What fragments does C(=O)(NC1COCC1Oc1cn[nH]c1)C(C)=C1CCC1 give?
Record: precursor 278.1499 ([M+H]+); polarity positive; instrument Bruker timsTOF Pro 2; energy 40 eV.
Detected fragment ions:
- over 30%: 81.070 [C6H9+] 79.055 [C6H7+] 109.065 [C7H9O+] 178.123 [C11H16NO+]
- 5 to 30%: 77.039 [C6H5+] 150.092 [C9H12NO+]
- up to 5%: 81.035 [C5H5O+] 65.039 [C5H5+]
